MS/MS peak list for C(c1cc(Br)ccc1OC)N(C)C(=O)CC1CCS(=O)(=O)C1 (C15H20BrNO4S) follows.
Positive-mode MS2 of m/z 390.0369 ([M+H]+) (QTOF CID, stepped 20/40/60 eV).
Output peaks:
+++ (> 30 %): m/z 198.976 [C8H8BrO+] 168.965 [C7H6Br+]
++ (5–30 %): m/z 90.047 [C7H6+] 92.062 [C7H8+] 89.039 [C7H5+] 120.057 [C8H8O+] 172.978 390.037 [C15H21BrNO4S+]
+ (≤ 5 %): m/z 119.050 [C8H7O+] 196.972
Ion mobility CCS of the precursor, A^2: 176.9
